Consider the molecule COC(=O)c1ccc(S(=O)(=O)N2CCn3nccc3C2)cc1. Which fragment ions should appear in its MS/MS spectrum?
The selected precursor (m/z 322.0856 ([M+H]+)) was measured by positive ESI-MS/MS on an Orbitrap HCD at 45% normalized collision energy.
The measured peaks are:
<p m="81.0443" h="26"/> = C4H5N2+
<p m="94.0521" h="40"/> = C5H6N2+
<p m="95.0480" h="10"/> = C4H5N3+
<p m="95.0600" h="71"/> = C5H7N2+
<p m="96.0678" h="57"/> = C5H8N2+
<p m="103.0174" h="13"/> = C7H3O+
<p m="105.0331" h="68"/> = C7H5O+
<p m="122.0709" h="93"/> = C6H8N3+
<p m="123.0787" h="29"/> = C6H9N3+
<p m="135.0437" h="25"/> = C8H7O2+
<p m="153.0543" h="31"/>
<p m="163.0499" h="100"/>
<p m="199.0058" h="21"/> = C8H7O4S+
<p m="226.0977" h="12"/>
<p m="308.0703" h="28"/> = C13H14N3O4S+
<p m="322.0860" h="13"/> = C14H16N3O4S+
